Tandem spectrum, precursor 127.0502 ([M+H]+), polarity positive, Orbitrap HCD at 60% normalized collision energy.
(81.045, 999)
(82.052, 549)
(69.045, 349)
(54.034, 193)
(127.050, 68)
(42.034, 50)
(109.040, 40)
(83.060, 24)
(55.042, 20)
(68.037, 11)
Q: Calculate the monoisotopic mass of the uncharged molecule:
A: 126.0429
Q: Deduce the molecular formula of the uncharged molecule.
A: C5H6N2O2
Q: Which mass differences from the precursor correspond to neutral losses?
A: H2O (water) to 109.040, CH2O2 (formic acid (or H2O + CO)) to 81.045
Q: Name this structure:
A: 1-Imidazoleacetic acid
Q: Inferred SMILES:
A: O=C(O)Cn1ccnc1
